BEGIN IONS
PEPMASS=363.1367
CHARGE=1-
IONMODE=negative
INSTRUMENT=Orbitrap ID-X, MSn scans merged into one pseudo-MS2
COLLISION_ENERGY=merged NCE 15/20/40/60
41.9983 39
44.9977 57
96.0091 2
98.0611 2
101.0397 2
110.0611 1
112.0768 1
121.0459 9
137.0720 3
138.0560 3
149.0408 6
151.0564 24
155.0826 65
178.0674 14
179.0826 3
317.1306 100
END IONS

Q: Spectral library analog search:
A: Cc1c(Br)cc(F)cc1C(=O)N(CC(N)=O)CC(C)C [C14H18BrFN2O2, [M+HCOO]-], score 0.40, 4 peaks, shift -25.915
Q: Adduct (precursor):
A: [M+HCOO]-
Q: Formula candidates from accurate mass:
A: C17H19FN2O3 (+1.7 ppm), C14H20F2N2O4 (-1.9 ppm), C11H20FN6O2P (+4.9 ppm); 22 CHNOPSFCl formulas within 5 ppm
Q: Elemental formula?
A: C17H19FN2O3
Q: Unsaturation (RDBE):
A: 9
Q: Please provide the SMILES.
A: Cc1c(CNC(=O)C2CCN(C)C(=O)C2)oc2ccc(F)cc12
